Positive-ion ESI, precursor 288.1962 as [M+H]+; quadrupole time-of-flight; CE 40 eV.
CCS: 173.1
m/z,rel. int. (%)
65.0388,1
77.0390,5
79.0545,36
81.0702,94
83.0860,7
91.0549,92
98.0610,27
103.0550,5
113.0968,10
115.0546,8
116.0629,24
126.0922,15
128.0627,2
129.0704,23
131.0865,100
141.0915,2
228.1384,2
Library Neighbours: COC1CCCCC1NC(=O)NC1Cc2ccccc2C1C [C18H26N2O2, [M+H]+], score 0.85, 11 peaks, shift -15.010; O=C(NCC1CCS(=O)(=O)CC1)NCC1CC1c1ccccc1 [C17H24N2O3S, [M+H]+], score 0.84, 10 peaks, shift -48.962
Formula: C18H25NO2
Precursor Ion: C18H26NO2+
Fragments: 131.0865 C10H11+; 91.0549 C7H7+; 81.0702 C6H9+
Groups: amide; methoxy; benzene ring
Smiles: C1CC(CCOC)(C(=O)NCC2CC2c2ccccc2)C1
